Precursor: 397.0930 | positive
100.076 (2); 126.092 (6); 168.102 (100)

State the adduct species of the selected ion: [M+H]+
Elemental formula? C18H22BrFN2O2
Which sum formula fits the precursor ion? C18H23BrFN2O2+
Candidate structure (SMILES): C(=O)(CC(C)N1CCCCC1=O)N1CCc2c(Br)ccc(F)c2C1
Which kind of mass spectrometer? Bruker timsTOF Pro 2
Collision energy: 20 eV
CCS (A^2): 185.6
